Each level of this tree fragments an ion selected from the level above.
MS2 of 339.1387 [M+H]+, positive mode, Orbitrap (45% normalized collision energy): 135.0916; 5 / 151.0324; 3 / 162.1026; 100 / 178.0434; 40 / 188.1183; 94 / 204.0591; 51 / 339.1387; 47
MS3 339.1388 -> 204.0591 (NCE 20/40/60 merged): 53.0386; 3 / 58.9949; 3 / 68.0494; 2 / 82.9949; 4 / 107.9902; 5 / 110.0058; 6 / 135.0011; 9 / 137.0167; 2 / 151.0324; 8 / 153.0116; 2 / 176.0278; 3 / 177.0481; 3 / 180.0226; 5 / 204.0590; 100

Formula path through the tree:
C17H19N6S+ -(C7H9N3)-> C10H10N3S+
Q: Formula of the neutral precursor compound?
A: C17H18N6S
Q: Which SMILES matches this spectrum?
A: c1(N2CCN(c3nc4cnccc4s3)CC2)ncnc2c1CCC2
